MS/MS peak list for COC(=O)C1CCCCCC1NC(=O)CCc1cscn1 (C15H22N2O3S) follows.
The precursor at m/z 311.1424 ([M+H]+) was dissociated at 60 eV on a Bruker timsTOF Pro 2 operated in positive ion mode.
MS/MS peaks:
# STRONG [30-100%]
112.0221 [C5H6NS+],85.0111
# MEDIUM [5-30%]
98.0063 [C4H4NS+],140.0171 [C6H6NOS+],95.0859 [C7H11+],70.9954,67.0547 [C5H7+]
# WEAK [0-5%]
114.0178,139.0326 [C6H7N2S+],93.0706 [C7H9+]
